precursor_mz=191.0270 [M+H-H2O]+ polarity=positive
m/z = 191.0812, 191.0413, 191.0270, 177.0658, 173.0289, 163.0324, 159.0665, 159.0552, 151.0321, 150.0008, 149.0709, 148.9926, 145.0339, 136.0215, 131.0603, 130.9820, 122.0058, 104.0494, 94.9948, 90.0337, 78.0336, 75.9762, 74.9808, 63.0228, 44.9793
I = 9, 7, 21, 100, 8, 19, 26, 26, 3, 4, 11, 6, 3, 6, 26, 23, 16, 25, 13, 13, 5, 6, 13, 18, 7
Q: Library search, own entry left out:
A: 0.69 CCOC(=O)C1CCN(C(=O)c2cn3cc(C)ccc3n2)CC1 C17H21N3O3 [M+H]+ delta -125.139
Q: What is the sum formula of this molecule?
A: C9H8N2O2S
Q: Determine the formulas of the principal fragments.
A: 163.0324 C8H7N2S+; 130.9820 C7HNS+; 78.0336 C5H4N+
Q: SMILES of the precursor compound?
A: Cc1nc(-c2c[nH]c(C(=O)O)c2)cs1
Q: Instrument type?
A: Orbitrap ID-X, MSn scans merged into one pseudo-MS2
Q: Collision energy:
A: merged NCE 20/30/40/60
